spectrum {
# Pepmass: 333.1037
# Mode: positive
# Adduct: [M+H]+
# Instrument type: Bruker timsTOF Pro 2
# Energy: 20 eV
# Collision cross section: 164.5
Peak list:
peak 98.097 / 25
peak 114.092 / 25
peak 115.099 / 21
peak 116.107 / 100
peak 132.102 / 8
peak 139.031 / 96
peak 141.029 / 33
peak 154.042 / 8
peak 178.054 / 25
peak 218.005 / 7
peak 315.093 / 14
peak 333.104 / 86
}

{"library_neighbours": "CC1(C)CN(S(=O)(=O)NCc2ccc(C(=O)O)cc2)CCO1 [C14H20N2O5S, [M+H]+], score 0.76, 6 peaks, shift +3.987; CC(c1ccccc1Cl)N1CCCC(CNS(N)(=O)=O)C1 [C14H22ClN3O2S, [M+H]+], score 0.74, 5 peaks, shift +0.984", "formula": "C14H21ClN2O3S", "fragments": "139.031 C8H8Cl+, 116.107 C6H14NO+, 98.097 C6H12N+", "rdbe": "5", "smiles": "CC1CN(S(=O)(=O)NCCc2cccc(Cl)c2)CC(C)O1", "name": "N-[2-(3-chlorophenyl)ethyl]-2,6-dimethylmorpholine-4-sulfonamide"}
